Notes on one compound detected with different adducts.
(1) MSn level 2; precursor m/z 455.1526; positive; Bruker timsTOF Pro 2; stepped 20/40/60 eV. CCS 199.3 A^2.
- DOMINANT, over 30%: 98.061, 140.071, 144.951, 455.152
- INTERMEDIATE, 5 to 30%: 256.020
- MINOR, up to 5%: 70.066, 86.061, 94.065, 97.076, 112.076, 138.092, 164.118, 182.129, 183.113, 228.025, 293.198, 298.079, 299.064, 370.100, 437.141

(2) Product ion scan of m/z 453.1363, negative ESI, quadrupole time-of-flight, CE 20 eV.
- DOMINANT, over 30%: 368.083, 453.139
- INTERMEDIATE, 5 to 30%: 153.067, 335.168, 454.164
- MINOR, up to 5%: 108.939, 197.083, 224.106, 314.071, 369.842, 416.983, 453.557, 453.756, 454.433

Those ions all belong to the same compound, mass 454.1453 from 455.1526 as [M+H]+, 454.1436 from 453.1363 as [M-H]-.
Q: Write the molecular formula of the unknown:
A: C20H27ClN4O4S
Q: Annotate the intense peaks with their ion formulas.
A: from the [M-H]- precursor, 368.083 C16H19ClN3O3S-, 153.067 C7H9N2O2-
Q: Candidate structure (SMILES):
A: O=C(CCN1CCCC1=O)NCCNC(=O)C1CCCN(C(=O)c2cc(Cl)cs2)C1
